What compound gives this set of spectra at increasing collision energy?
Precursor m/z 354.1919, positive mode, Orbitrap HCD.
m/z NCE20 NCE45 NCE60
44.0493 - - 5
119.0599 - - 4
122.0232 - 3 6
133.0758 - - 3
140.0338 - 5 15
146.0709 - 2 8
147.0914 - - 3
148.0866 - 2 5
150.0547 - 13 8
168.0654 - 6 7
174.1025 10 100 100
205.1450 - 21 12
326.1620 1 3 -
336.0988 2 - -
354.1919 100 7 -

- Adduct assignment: [M+H]+
- What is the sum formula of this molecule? C19H23N5O2
- Assigned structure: CCOc1ncccc1C(=O)N(C)C1CN(c2cc3c(nn2)CCC3)C1
